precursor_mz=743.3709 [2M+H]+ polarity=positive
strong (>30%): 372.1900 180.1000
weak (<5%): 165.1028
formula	C18H24F3N3O2
smiles	CN(C)C(=O)c1cccc(NC(=O)CN2CCC(C(F)(F)F)C2(C)C)c1
instrument	Bruker timsTOF Pro 2
collision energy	20/40/60 eV combined
ccs	261.3
